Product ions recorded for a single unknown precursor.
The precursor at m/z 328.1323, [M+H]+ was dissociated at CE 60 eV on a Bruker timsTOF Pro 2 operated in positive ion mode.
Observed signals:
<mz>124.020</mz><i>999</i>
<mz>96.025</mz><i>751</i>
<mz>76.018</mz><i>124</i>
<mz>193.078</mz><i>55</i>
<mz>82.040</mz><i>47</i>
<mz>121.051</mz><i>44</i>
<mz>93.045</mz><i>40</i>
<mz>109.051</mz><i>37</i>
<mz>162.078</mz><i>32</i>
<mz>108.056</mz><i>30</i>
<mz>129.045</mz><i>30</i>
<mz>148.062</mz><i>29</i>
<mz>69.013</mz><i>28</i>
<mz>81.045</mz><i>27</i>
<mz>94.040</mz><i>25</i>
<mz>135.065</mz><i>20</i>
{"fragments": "124.020 C6H3FNO+; 96.025 C5H3FN+; 76.018 C5H2N+", "formula": "C15H14FN7O", "name": "1-(3-fluoropyridine-4-carbonyl)-4-{[1,2,4]triazolo[1,5-a]pyrazin-5-yl}piperazine", "smiles": "C1CN(C(=O)c2ccncc2F)CCN1c1cncc2ncnn12"}
